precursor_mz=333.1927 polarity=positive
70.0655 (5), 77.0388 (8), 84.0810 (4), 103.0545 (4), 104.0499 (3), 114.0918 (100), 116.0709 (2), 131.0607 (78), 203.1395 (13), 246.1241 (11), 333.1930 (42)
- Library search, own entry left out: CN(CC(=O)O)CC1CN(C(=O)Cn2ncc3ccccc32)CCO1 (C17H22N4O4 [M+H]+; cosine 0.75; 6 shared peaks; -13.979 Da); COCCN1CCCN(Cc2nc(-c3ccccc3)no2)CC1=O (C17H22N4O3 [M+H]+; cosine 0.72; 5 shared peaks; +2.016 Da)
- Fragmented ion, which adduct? [M+H]+
- Possible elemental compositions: C17H24N4O3 (+1.8 ppm), C17H32O2S2 (+3.2 ppm), C15H29N2O4P (-3.2 ppm), C14H28ClF3N2O (+3.6 ppm), C13H28F3N2O2P (+4.1 ppm); 26 CHNOPSFCl formulas within 10 ppm
- Elemental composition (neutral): C17H24N4O3
- What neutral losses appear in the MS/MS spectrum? C4H9NO (morpholine) to 246.1241
- Notable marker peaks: 77.0388 = phenyl
- Predicted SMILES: COC(=O)CN(CCN1CCOCC1)Cc1ccc2cn[nH]c2c1
- MS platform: Bruker timsTOF Pro 2
- Collision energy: 20/40/60 eV combined
- Collision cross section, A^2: 175.7
